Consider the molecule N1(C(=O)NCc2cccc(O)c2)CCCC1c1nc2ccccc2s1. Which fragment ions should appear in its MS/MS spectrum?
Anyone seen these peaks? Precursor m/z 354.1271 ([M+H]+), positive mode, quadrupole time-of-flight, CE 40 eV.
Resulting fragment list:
136.0219 100
70.0650 37
188.0533 26
231.0590 20
175.0452 8
107.0494 6
186.0377 5
